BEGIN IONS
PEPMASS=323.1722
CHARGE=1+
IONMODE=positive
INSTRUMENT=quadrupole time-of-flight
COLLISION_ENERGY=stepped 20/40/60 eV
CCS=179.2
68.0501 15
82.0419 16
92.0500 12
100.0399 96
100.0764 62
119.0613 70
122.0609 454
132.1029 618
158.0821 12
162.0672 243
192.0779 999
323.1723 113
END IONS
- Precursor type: [M+H]+
- Monoisotopic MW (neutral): 322.1641
- Ion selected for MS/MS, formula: C15H23N4O4+
- Interpreted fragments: 192.0779 C9H10N3O2+, 162.0672 C8H8N3O+, 132.1029 C6H14NO2+, 122.0609 C7H8NO+, 100.0399 C4H6NO2+
- Label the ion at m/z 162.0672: C8H8N3O+
- For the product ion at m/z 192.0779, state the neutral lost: C6H13NO2
- Neutral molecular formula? C15H22N4O4
- Rings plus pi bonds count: 7
- functional_groups: methoxy, urea, pyrrolidine, pyrimidine
- What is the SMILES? COC1CN(C(=O)NCc2ncc3c(n2)CCOC3)CC1OC
